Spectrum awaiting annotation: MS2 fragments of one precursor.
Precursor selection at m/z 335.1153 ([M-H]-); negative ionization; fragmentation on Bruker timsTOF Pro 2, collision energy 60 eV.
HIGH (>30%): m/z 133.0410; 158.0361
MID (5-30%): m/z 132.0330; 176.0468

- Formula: C18H16N4O3
- Any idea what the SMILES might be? O=C(NC1CC(=O)N(c2ccccc2)C1)c1ccc2[nH]c(=O)[nH]c2c1
